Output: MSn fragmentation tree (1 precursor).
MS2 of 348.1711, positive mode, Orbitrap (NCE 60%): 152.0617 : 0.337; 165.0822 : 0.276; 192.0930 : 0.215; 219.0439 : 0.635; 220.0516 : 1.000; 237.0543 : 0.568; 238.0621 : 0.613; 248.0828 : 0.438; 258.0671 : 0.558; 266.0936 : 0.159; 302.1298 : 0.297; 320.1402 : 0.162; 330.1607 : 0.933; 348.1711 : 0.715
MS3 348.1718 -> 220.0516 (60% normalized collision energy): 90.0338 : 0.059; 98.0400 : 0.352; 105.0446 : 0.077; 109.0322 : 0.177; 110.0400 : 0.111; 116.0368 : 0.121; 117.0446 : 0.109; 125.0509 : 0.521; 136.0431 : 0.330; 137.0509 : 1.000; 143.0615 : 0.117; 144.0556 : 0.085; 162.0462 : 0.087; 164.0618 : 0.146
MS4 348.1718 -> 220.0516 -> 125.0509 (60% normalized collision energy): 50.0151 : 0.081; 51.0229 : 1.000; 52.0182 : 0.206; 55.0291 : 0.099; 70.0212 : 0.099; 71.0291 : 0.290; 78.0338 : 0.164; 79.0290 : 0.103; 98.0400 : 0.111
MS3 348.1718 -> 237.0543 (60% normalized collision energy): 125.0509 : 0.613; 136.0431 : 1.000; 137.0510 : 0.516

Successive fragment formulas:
C18H23FN3O3+ -(C8H16O)-> C10H7FN3O2+
ADDUCT: [M+H]+
FORMULA: C18H22FN3O3
SMILES: O=C(O)c1cn(CC)c2cc(NC3CCCCC3)c(F)c(N)c2c1=O
